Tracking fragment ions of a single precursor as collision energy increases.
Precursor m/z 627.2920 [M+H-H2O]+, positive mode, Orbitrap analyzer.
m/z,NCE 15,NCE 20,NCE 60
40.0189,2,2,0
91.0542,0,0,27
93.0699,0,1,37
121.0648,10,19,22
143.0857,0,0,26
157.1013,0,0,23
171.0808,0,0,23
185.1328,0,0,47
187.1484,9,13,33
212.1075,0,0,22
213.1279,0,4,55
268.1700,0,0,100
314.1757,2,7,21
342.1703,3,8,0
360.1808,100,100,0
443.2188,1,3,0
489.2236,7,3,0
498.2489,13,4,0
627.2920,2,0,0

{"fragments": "498.2489 C28H36NO7+; 360.1808 C20H26NO5+; 314.1757 C19H24NO3+; 213.1279 C15H17O+; 187.1484 C14H19+; 185.1328 C14H17+; 171.0808 C12H11O+; 157.1013 C12H13+", "formula": "C33H44N2O11", "class": "Pentacarboxylic acids and derivatives", "smiles": "CC=CC=CC=CC(=O)OC1C(NC(CCC(=O)O)C(=O)O)C2=C(C(=O)N(C(CCC(=O)O)C(=O)O)C2)C2(C)CCCC(C)(C)C12"}
